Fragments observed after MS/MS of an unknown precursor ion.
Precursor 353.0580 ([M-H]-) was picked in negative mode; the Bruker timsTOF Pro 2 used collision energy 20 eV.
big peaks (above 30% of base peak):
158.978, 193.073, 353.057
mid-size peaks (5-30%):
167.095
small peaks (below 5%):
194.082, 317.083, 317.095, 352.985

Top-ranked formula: C15H16Cl2N4O2
In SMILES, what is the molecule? c1(Cl)cccc(Cl)c1CC(=O)NCC1CCC(c2ncn[nH]2)O1
